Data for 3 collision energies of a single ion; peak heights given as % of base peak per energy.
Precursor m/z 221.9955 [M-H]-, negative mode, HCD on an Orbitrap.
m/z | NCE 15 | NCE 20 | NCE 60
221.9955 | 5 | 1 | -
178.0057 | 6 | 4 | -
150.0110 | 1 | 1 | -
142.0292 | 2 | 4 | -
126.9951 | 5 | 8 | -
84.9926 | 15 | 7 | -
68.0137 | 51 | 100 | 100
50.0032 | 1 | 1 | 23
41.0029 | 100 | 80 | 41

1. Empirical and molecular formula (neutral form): C10H6ClNO3
2. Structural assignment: O=C(O)c1conc1-c1ccc(Cl)cc1
